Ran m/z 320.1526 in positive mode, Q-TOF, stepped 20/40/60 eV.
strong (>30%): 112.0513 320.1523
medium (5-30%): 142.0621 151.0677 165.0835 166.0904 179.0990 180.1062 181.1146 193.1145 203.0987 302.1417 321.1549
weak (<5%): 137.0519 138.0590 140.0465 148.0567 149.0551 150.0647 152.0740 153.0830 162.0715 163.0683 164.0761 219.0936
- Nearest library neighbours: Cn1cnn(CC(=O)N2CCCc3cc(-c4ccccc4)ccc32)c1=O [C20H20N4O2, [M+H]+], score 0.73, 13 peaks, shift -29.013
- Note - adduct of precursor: [M+H]+
- Deduce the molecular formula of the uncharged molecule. C15H18FN5O2
- What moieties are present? amide, aniline nitrogen, benzene ring, aryl fluoride
- Can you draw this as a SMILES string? c1nn(CC(=O)N2CCCN(C)c3cc(F)ccc32)c(=O)n1C
